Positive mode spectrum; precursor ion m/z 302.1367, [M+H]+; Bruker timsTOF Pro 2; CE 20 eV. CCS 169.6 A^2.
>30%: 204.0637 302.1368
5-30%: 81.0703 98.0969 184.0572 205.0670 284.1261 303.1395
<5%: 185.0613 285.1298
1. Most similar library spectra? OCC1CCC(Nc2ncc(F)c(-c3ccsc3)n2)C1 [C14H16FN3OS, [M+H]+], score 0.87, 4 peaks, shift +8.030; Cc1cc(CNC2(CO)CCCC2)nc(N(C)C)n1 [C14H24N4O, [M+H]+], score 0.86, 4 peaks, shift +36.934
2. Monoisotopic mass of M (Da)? 301.1290
3. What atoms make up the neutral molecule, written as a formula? C15H18F3NO2
4. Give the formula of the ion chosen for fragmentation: C15H19F3NO2+
5. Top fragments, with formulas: 204.0637 C9H9F3NO+, 184.0572 C9H8F2NO+, 81.0703 C6H9+
6. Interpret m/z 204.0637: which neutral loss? C6H10O
7. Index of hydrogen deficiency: 6
8. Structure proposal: O=C(Cc1cccc(C(F)(F)F)c1)NC1CCC(O)CC1
